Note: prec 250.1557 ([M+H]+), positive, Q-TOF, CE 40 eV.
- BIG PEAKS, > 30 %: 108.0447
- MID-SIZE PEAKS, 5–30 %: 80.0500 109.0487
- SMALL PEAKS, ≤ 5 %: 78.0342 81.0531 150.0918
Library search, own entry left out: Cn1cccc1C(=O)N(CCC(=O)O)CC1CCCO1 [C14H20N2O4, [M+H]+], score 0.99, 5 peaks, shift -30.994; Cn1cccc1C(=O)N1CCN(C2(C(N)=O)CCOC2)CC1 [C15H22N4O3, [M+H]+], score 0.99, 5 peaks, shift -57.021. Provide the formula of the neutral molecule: C13H19N3O2. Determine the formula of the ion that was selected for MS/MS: C13H20N3O2+. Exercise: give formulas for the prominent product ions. 108.0447 C6H6NO+, 80.0500 C5H6N+. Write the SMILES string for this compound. CC(C)Oc1ncccc1CNC(=O)N1CCC1.
